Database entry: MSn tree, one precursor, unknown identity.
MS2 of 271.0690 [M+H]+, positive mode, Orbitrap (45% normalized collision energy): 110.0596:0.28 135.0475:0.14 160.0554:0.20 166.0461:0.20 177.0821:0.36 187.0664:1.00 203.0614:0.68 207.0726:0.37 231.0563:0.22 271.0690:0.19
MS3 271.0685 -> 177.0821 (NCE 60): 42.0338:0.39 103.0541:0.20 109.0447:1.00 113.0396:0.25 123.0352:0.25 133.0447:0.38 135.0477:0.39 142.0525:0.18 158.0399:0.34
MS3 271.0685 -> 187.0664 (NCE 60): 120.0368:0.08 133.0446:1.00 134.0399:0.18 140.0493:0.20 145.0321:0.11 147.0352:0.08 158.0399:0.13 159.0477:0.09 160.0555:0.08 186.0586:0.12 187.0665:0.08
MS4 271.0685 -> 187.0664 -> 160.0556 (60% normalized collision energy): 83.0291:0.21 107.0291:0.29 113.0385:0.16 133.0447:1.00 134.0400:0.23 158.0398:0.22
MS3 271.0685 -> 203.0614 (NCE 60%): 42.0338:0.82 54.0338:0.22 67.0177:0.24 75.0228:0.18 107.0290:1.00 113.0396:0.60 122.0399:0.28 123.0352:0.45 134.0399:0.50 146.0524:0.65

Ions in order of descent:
C12H10F3N2O2+ -(C2F2O2)-> C10H10FN2+
C12H10F3N2O2+ -(CH2F2O2)-> C11H8FN2+ -(CHN)-> C10H7FN+
C12H10F3N2O2+ -(CH2F2O)-> C11H8FN2O+
FORMULA: C12H9F3N2O2
NAME: 5-(difluoromethyl)-1-(3-fluorophenyl)-3-methyl-1H-pyrazole-4-carboxylic acid
SMILES: Cc1nn(-c2cccc(F)c2)c(C(F)F)c1C(=O)O
